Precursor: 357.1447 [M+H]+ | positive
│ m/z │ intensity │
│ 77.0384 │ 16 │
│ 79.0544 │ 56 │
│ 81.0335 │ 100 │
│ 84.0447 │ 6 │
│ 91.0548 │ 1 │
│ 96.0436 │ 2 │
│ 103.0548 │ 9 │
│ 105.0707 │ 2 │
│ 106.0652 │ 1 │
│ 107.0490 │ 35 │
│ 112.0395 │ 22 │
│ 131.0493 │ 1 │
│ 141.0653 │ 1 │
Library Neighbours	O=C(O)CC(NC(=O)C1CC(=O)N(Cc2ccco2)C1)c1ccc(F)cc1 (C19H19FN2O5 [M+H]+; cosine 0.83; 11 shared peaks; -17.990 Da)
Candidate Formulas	C19H20N2O5 (+0.6 ppm), C9H19ClF2N10O (-7.2 ppm), C14H24Cl2F2N4 (+7.9 ppm), C16H24N2O5S (-8.9 ppm); 83 CHNOPSFCl formulas within 10 ppm
Formula	C19H20N2O5
Fragments	107.0490 C7H7O+; 81.0335 C5H5O+; 79.0544 C6H7+
Diagnostic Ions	77.0384 = phenyl
Rdbe	11
Smiles	O=C(O)CC(NC(=O)C1CC(=O)N(Cc2ccco2)C1)c1ccccc1
Instrument	Bruker timsTOF Pro 2
Collision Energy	60 eV
Ccs	184.4
